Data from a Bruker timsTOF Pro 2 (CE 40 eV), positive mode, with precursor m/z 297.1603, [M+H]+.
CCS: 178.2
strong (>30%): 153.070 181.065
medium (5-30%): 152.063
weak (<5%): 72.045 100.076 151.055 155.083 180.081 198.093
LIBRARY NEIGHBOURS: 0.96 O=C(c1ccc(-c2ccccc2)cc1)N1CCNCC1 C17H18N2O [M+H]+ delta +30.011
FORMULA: C18H20N2O2
SMILES: CN(C)C(=O)CCNC(=O)c1ccc(-c2ccccc2)cc1
